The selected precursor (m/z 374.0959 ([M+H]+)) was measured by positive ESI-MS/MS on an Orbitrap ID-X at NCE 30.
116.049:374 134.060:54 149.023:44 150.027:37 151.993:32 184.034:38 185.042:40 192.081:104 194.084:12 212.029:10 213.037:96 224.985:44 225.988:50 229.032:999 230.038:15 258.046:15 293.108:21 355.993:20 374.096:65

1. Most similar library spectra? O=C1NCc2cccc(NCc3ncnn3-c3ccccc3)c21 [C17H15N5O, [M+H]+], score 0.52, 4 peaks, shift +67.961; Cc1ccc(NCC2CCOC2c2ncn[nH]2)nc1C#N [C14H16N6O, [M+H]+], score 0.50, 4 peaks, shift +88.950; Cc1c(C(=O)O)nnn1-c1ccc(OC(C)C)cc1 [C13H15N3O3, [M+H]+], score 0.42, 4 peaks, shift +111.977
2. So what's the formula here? C21H15N3O2S
3. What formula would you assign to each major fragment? 229.032 C13H9O2S+, 192.081 C14H10N+, 151.993 C7H4O2S+, 116.049 C8H6N+
4. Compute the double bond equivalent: 16
5. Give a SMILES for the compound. N#Cc1ccccc1CN1N=C(c2ccccc2)c2ccccc2S1(=O)=O
